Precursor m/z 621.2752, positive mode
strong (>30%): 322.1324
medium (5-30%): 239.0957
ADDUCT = [2M+Na]+
NEUTRAL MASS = 299.1434
FORMULA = C17H18FN3O
FRAGMENTS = 322.1324 C17H18FN3NaO+; 239.0957 C13H13FN2Na+
NAME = 1-[(3-fluorophenyl)(pyridin-2-yl)methyl]-1-methyl-3-(prop-2-en-1-yl)urea
SMILES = C=CCNC(=O)N(C)C(c1cccc(F)c1)c1ccccn1
INSTRUMENT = Bruker timsTOF Pro 2
COLLISION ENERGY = stepped 20/40/60 eV
CCS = 239.3
